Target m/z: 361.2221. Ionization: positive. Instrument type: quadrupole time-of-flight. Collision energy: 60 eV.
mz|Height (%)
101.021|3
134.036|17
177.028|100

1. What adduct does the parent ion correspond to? [M+H]+
2. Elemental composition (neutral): C17H27F3N4O
3. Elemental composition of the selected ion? C17H28F3N4O+
4. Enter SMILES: CC(C)C(CNC(=O)c1cn(C)nc1C(F)(F)F)N1CCCCCC1
5. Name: N-[2-(azepan-1-yl)-3-methylbutyl]-1-methyl-3-(trifluoromethyl)-1H-pyrazole-4-carboxamide
